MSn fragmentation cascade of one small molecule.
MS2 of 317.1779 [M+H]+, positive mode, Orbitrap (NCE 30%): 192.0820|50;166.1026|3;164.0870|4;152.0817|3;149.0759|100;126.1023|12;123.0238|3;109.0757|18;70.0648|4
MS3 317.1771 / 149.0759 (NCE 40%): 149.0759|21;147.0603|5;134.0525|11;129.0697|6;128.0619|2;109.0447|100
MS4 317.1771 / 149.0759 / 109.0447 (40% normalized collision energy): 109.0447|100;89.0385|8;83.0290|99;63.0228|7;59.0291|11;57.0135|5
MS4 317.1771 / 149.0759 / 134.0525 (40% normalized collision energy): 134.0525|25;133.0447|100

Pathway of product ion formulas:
C17H22FN4O+, minus C7H12N4O gives C10H10F+, minus C3H4 gives C7H6F+
C17H22FN4O+, minus C7H12N4O gives C10H10F+, minus CH3 gives C9H7F+
formula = C17H21FN4O
smiles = Cn1cc(CCNC(=O)N2CCCC2c2ccc(F)cc2)cn1
name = 2-(4-fluorophenyl)-N-[2-(1-methyl-1H-pyrazol-4-yl)ethyl]pyrrolidine-1-carboxamide
